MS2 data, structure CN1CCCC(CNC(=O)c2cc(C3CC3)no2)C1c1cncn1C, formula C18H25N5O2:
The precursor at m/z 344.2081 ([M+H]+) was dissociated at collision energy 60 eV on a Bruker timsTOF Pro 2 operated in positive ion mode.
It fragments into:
147.091: 0.03 / 135.092: 0.04 / 133.076: 0.02
123.092: 0.03 / 121.076: 0.03 / 110.096: 1.00
108.081: 0.04 / 108.045: 0.04 / 95.073: 0.09
95.061: 0.12 / 94.065: 0.12 / 91.054: 0.02
83.060: 0.27 / 82.065: 0.02 / 80.050: 0.06
77.038: 0.03
CCS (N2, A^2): 186.1
